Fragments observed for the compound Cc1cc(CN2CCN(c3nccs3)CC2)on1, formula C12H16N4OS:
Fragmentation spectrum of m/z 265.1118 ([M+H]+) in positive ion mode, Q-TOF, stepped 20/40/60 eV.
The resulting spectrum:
m/z 82.065 <0.20>, 86.006 <0.12>, 96.045 <0.28>, 101.017 <0.45>, 127.033 <0.62>, 153.048 <0.12>, 182.075 <0.60>, 265.112 <1.00>.
CCS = 160.4
